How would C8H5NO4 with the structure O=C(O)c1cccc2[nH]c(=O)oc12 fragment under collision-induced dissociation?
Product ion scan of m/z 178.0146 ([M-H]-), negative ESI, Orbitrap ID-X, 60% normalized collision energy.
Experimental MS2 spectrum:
41.9981; 100 CNO-
78.0345; 7
91.0185; 5
134.0243; 18 C7H4NO2-
